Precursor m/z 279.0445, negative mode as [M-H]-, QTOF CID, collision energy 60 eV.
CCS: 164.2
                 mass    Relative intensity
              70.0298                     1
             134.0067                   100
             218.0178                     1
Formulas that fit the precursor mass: C12H12N2O4S (0.0 ppm), C13H13O5P (+6.1 ppm), C12H15ClF2OS (+6.3 ppm); 52 CHNOPSFCl formulas within 10 ppm. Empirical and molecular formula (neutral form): C12H12N2O4S. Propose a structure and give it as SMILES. CC(O)(CNC(=O)c1cnc2ccsc2c1)C(=O)O.
